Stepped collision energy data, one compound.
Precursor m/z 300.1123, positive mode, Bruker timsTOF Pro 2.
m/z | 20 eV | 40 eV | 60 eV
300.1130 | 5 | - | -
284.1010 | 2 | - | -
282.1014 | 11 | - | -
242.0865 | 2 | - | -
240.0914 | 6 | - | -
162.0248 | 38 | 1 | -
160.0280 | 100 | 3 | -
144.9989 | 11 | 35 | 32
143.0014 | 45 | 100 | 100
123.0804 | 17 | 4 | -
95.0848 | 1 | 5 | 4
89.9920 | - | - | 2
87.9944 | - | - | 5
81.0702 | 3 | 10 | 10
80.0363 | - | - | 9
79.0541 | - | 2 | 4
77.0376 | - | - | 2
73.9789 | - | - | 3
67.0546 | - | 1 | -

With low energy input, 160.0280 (C5H7ClN3O+) is the prominent product ion; with high energy input, 143.0014 (C5H4ClN2O+) is.
So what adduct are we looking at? [M+H]+. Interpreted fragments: 282.1014 C13H17ClN3O2+; 160.0280 C5H7ClN3O+; 143.0014 C5H4ClN2O+; 123.0804 C8H11O+. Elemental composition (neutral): C13H18ClN3O3. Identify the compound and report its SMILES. Cn1cc(Cl)c(C(=O)NC2(CC(=O)O)CCCCC2)n1.
